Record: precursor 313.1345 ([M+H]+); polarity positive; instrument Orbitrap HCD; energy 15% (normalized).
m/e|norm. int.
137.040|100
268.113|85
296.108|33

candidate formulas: C18H17FN2O2 (-0.6 ppm), C11H17FN8S (-2.8 ppm), C9H20N4O8 (-2.9 ppm); 22 CHNOPSFCl formulas within 5 ppm
formula: C18H17FN2O2
fragments: 296.108 C18H15FNO2+; 268.113 C17H15FNO+; 137.040 C8H6FO+
groups: amide; benzene ring; aryl fluoride
smiles: Cc1cc(F)ccc1C(=O)N1Cc2ccccc2CC1C(N)=O
